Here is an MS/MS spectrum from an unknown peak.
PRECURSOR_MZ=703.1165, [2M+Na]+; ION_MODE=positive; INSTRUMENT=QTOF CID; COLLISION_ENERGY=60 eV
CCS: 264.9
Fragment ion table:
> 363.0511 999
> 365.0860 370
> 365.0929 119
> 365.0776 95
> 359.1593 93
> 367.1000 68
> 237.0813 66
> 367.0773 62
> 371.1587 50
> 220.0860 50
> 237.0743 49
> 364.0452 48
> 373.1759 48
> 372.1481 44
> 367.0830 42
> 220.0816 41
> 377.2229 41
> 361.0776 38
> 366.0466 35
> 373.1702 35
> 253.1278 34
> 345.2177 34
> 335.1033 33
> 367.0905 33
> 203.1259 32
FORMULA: C16H12N4O3S
SMILES: Cc1nc(-c2ncccn2)sc1C(=O)Nc1ccc2c(c1)OCO2
